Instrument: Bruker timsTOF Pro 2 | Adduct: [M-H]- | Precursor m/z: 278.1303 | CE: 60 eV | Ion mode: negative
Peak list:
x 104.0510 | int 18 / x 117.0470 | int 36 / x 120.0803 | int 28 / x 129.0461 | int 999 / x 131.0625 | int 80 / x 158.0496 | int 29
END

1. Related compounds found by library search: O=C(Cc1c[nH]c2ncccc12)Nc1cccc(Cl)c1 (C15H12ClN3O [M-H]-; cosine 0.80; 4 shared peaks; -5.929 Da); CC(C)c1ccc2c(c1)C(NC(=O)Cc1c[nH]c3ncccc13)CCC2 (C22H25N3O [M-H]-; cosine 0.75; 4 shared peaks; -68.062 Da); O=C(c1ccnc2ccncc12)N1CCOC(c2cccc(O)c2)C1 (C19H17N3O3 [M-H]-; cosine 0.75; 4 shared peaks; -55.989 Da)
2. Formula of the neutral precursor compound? C17H17N3O
3. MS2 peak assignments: 131.0625 C8H7N2-, 129.0461 C8H5N2-, 117.0470 C7H5N2-
4. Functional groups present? amide; benzene ring; pyridine
5. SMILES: Cc1ccc(C)c(NC(=O)Cc2c[nH]c3ncccc23)c1
